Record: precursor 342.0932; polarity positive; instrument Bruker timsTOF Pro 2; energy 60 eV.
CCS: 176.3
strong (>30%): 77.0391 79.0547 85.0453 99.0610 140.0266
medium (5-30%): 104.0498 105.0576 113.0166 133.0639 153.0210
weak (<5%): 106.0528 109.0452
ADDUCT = [M+H]+
NEUTRAL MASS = 341.0855
FORMULA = C14H14ClF2N5O
PRECURSOR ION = C14H15ClF2N5O+
FRAGMENTS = 140.0266 C7H7ClN+; 99.0610 C6H8F+; 85.0453 C5H6F+; 79.0547 C6H7+; 77.0391 C6H5+
DIAGNOSTIC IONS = 77.0391 = phenyl
GROUPS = amide; benzene ring; aryl chloride
NAME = N-[5-chloro-2-(1H-1,2,3,4-tetrazol-5-yl)phenyl]-2-(3,3-difluorocyclopentyl)acetamide
SMILES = O=C(CC1CCC(F)(F)C1)Nc1cc(Cl)ccc1-c1nnn[nH]1
